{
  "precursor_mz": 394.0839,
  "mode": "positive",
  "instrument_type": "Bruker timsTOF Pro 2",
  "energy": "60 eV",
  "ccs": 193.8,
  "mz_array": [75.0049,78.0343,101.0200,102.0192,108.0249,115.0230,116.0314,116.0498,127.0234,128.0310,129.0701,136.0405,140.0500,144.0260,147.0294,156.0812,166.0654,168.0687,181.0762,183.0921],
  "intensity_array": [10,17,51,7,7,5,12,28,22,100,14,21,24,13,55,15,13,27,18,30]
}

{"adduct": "[M+H]+", "formula": "C18H14F3N3O2S", "rdbe": "12", "smiles": "c1(C#N)ccc(C2=CCN(S(=O)(=O)c3cccnc3C(F)(F)F)CC2)cc1"}
